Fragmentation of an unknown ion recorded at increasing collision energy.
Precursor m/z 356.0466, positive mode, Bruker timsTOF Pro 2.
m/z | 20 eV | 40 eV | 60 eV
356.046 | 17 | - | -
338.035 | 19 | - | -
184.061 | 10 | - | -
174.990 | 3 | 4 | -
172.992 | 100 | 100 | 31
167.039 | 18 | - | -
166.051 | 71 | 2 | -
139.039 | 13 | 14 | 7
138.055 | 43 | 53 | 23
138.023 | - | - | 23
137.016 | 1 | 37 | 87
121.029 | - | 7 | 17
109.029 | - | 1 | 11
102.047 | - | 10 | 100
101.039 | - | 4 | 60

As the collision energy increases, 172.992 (C8H7Cl2+) gives way to 102.047 (C8H6+) as the dominant ion.
Adduct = [M+H]+
Fragments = 338.035 C16H14Cl2NO3+, 172.992 C8H7Cl2+, 166.051 C8H8NO3+, 139.039 C7H7O3+, 138.055 C7H8NO2+, 137.016 C8H6Cl+, 121.029 C7H5O2+, 109.029 C6H5O2+
Formula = C16H15Cl2NO4
Smiles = Cc1coc(CC(=O)O)c1C(=O)NC(C)c1ccc(Cl)cc1Cl
